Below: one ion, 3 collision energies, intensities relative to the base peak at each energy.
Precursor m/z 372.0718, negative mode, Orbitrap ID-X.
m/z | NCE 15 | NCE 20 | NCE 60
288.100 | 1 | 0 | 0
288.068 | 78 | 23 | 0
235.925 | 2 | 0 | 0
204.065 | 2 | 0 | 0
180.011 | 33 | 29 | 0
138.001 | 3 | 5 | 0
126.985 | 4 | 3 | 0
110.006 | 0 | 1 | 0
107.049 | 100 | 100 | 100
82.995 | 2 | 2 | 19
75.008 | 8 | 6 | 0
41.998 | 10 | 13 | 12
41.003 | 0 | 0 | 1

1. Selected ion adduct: [M-H]-
2. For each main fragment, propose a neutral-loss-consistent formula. 180.011 C8H6NO2S-, 107.049 C7H7O-, 41.998 CNO-
3. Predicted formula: C19H19NO3S2
4. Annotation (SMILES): Cc1ccccc1OCC(=O)NCC(O)(c1cccs1)c1cccs1
